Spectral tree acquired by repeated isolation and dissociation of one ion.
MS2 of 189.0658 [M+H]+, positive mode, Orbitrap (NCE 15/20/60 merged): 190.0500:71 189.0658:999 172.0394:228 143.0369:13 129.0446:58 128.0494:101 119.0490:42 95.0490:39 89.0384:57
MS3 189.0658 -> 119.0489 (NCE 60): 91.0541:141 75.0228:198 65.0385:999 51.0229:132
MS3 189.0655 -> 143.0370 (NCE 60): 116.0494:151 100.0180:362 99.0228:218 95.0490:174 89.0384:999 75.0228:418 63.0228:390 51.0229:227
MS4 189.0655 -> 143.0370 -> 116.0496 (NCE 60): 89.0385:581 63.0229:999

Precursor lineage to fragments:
C10H9N2O2+ -(CH4NO)-> C9H5NO+
Write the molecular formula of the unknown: C10H8N2O2
Which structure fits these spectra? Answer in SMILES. Nc1nccc2cc(C(=O)O)ccc12
